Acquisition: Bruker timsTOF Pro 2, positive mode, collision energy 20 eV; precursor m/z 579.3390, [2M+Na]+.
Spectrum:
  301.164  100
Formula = C14H22N4O2
